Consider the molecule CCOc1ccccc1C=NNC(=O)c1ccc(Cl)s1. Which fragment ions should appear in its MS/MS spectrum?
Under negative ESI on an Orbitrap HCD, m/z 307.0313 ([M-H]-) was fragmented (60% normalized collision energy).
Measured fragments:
#  Ion m/z  RelativeIntensity  assignment
1  80.9798  100  C4HS-
2  116.9564  63
3  117.0451  48
4  118.0294  18  C7H4NO-
